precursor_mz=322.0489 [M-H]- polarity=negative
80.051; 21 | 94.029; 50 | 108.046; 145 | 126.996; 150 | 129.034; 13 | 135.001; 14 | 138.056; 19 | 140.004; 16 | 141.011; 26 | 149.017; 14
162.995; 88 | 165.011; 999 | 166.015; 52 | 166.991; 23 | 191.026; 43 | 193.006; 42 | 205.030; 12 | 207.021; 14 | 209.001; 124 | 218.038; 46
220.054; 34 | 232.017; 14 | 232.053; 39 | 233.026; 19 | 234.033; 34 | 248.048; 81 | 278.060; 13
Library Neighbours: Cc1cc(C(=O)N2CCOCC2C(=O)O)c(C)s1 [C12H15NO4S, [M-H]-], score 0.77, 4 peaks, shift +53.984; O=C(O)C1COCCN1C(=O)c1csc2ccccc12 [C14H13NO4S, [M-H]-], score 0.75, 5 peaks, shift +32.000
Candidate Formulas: C15H14ClNO5 (+0.4 ppm), C11H15F2N3O2S2 (-3.7 ppm), C8H12Cl2FN9 (-4.6 ppm), C8H16F2NO8P (-6.1 ppm), C11H18NO6PS (-9.5 ppm); 81 CHNOPSFCl formulas within 10 ppm
Formula: C15H14ClNO5
Fragments: 248.048 C13H11ClNO2-; 218.038 C12H9ClNO-; 191.026 C11H8ClO-; 165.011 C9H6ClO-; 162.995 C9H4ClO-; 126.996 C6H4ClO-; 108.046 C6H6NO-; 94.029 C5H4NO-
Smiles: O=C(O)C1COCCN1C(=O)C1=Cc2cc(Cl)ccc2OC1
Name: 4-(6-chloro-2H-chromene-3-carbonyl)morpholine-3-carboxylic acid
Instrument: Bruker timsTOF Pro 2
Collision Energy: 40 eV
Ccs: 175.5
